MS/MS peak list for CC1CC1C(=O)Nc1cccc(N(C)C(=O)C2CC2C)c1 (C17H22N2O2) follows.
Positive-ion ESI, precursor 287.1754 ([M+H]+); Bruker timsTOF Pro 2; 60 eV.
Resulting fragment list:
77.0399 ... 13 | 79.0553 ... 11 | 80.0505 ... 7 | 81.0580 ... 5 | 83.0500 ... 20 | 92.0503 ... 23 | 93.0578 ... 19 | 94.0654 ... 5 | 106.0662 ... 50 | 108.0694 ... 82 | 121.0763 ... 16 | 122.0842 ... 11 | 123.0924 ... 100 | 133.0766 ... 10 | 134.0480 ... 14 | 161.0712 ... 10
